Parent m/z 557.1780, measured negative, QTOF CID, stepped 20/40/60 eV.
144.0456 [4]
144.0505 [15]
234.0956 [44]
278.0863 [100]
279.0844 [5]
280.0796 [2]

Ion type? [2M-H]-
Give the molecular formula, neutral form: C14H17NO3S
Molecular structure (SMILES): O=C(O)c1ccc(CNC(=O)C2CCSCC2)cc1
Identity: 4-{[(thian-4-yl)formamido]methyl}benzoic acid
